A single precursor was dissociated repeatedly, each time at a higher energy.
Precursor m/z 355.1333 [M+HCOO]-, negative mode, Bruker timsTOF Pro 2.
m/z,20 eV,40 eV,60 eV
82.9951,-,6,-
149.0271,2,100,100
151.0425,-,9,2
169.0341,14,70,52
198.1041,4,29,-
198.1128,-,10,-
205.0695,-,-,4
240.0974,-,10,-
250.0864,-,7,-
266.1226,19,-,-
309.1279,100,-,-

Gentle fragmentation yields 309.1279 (C13H15F2N6O-) as the main ion, while stronger fragmentation makes 149.0271 (C6H2FN4-) the main ion.
Which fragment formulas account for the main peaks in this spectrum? 309.1279 C13H15F2N6O-, 266.1226 C12H14F2N5-, 169.0341 C6H3F2N4-, 149.0271 C6H2FN4-. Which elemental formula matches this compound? C13H16F2N6O. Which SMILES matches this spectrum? n12nc(N3CCNC(=O)C3CCC)ccc1nnc2C(F)F.
